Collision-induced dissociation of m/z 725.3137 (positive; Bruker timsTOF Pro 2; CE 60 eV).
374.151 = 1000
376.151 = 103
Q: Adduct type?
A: [2M+Na]+
Q: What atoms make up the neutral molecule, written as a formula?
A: C17H25N3O3S
Q: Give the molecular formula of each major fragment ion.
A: 374.151 C17H25N3NaO3S+
